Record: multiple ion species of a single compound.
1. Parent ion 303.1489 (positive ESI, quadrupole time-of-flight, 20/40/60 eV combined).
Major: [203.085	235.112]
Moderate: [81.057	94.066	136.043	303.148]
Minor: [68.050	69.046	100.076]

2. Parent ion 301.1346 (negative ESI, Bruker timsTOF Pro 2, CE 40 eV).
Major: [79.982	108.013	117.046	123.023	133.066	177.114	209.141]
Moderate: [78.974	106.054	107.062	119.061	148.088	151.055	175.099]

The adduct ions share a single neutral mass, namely 302.1416 from 303.1489 as [M+H]+, 302.1419 from 301.1346 as [M-H]-.
{"formula": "C12H22N4O3S", "fragments": "from the [M+H]+ precursor, 235.112 C9H19N2O3S+; 203.085 C8H15N2O2S+; 136.043 C4H10NO2S+; 94.066 C6H8N+; 81.057 C5H7N+", "smiles": "CCS(=O)(=O)NCCN1CC(OC)CC1c1ncc[nH]1", "name": "N-{2-[(4R)-2-(1H-imidazol-2-yl)-4-methoxypyrrolidin-1-yl]ethyl}ethane-1-sulfonamide"}
